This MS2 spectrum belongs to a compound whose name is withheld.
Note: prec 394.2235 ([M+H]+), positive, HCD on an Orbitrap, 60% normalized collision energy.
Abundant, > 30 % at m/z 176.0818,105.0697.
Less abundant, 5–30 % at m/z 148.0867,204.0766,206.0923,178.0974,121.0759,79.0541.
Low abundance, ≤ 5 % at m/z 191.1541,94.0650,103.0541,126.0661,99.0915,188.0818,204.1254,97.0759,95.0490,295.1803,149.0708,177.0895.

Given [M+H]+, one obtains M = 394.2235 - 1.0073 = 393.2162 Da.
Candidate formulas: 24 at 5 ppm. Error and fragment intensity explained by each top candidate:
C22H27N5O2 -0.6 ppm, 100%
C13H29FN9O2P -0.9 ppm, 95%
C19H28FN5O3 -3.5 ppm, 99%
C20H32N3O3P -4.8 ppm, 99%
Top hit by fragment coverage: C22H27N5O2 [-0.6 ppm, RDBE 12]
Consistent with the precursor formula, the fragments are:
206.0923 C10H12N3O2+, loss of C12H16N2
204.0766 C10H10N3O2+, loss of C12H18N2
176.0818 C9H10N3O+, loss of C13H18N2O
148.0867 C8H10N3+, loss of C14H18N2O2
105.0697 C8H9+, loss of C14H19N5O2
Result: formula C22H27N5O2, SMILES Cc1nc2cc(=O)[nH]n2c(C)c1CC(=O)N1CCN(CCc2ccccc2)CC1
